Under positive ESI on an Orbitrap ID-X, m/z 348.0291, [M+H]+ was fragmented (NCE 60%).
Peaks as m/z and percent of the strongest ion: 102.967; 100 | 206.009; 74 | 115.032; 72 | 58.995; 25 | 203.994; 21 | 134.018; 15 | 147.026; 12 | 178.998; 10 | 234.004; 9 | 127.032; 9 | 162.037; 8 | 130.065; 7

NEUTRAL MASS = 347.0221
FRAGMENTS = 234.004 C11H8NOS2+; 206.009 C10H8NS2+; 203.994 C10H6NS2+; 162.037 C9H8NS+; 127.032 C5H7N2S+; 115.032 C4H7N2S+; 58.995 C2H3S+
FORMULA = C15H13N3OS3
SMILES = Cc1csc(NC(=O)CSc2nc(-c3ccccc3)cs2)n1
